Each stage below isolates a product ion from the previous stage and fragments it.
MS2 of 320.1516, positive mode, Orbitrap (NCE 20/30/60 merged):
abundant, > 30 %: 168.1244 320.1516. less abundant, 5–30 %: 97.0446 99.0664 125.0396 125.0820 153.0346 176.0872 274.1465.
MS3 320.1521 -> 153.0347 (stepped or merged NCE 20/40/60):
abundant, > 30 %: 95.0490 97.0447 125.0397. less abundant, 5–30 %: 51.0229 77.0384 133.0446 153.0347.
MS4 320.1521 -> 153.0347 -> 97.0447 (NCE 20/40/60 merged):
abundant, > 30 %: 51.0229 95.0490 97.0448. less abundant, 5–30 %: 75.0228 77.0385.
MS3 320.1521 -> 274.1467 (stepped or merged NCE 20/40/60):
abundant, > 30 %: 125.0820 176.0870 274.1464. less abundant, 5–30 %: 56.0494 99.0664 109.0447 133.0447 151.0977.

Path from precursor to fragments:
C15H19FN5O2+ -(C7H13N5)-> C8H6FO2+ -(C2O2)-> C6H6F+
C15H19FN5O2+ -(CH2O2)-> C14H17FN5+
adduct: [M+H]+
formula: C15H18FN5O2
smiles: Cn1cnnc1N1CCN(C(C(=O)O)c2ccc(F)cc2)CC1
